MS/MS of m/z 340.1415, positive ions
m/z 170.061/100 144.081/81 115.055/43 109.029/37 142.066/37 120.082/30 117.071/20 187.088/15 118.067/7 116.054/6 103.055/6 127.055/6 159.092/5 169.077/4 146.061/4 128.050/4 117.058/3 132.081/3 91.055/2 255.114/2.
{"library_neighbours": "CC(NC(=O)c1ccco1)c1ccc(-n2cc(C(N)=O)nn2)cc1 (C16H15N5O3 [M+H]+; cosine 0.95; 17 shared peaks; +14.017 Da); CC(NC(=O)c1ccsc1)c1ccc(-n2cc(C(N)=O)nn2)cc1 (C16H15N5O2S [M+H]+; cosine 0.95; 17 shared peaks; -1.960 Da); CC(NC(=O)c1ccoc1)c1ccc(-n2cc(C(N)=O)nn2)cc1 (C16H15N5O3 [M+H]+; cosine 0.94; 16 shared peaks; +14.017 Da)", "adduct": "[M+H]+", "formula": "C17H17N5O3", "smiles": "Cc1occc1C(=O)NC(C)c1ccc(-n2cc(C(N)=O)nn2)cc1", "instrument": "Bruker timsTOF Pro 2", "collision_energy": "40 eV", "ccs": "193.0"}
